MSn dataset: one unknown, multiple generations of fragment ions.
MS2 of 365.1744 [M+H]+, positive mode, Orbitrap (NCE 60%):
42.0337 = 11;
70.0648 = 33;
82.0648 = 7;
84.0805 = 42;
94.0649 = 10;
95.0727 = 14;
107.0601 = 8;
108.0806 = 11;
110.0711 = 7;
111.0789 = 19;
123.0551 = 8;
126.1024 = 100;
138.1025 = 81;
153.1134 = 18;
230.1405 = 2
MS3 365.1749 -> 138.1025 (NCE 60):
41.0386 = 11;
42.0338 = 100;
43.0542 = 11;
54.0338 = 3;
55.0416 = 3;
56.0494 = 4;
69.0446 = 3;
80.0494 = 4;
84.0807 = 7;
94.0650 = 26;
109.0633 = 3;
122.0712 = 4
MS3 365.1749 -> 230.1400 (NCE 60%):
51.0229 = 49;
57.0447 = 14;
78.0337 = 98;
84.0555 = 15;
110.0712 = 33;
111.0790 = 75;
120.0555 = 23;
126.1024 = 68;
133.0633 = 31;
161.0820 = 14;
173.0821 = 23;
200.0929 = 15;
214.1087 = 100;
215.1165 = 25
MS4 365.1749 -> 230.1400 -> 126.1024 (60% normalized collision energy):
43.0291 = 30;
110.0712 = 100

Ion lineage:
C16H25N6O2S+ -(C9H13N3O2S)-> C7H12N3+
C16H25N6O2S+ -(C4H9NO2S)-> C12H16N5+ -(C6H4N2)-> C6H12N3+
Which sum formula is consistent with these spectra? C16H24N6O2S
Inferred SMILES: CC(C)c1nnc(CNc2ccc(S(=O)(=O)N3CCCC3)cn2)n1C
